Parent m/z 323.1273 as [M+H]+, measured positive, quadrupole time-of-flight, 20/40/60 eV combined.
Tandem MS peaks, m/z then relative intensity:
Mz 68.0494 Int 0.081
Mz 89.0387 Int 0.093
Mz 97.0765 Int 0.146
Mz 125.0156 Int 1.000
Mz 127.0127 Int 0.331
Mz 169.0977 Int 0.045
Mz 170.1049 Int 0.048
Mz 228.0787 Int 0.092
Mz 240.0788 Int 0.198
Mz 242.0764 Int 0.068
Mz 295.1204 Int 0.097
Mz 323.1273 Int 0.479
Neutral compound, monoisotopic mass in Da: 322.1197
Proposed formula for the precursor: C15H20ClN4O2+
Annotate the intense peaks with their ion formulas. 240.0788 C12H15ClNO2+; 125.0156 C7H6Cl+; 89.0387 C7H5+
Formula: C15H19ClN4O2
Key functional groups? carboxylic acid, tertiary amine, benzene ring, aryl chloride
What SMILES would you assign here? n1(C)cc(CN(CCCC(=O)O)Cc2ccccc2Cl)nn1
